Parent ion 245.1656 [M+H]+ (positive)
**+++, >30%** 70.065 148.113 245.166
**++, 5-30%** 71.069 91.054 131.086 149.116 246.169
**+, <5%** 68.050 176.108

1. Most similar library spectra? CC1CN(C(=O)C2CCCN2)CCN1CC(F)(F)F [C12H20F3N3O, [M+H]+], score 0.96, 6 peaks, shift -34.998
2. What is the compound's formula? C15H20N2O
3. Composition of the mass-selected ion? C15H21N2O+
4. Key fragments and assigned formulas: 148.113 C10H14N+, 131.086 C10H11+, 70.065 C4H8N+
5. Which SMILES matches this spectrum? O=C(C1CCCN1)N1CCC(c2ccccc2)C1
6. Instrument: Bruker timsTOF Pro 2
7. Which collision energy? 20/40/60 eV combined
8. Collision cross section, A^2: 161.4
